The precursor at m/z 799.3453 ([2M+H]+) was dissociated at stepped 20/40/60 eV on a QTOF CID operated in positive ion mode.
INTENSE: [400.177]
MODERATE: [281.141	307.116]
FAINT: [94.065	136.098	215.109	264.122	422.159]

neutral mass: 399.1695
formula: C23H21N5O2
smiles: Cc1ccc(NC(=O)Nc2ccccc2)cc1NC(=O)Cn1cc2ccccc2n1
